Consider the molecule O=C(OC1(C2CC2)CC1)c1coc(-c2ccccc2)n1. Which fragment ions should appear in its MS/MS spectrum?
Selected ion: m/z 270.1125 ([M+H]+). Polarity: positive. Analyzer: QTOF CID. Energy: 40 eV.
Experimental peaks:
65.038 : 23 / 66.047 : 36 / 77.039 : 564 / 79.054 : 980 / 81.070 : 312 / 89.038 : 111 / 91.054 : 22 / 103.055 : 43 / 105.034 : 59 / 116.050 : 999 / 144.045 : 327 / 154.065 : 25 / 167.074 : 23 / 172.040 : 270 / 180.081 : 22 / 196.112 : 22
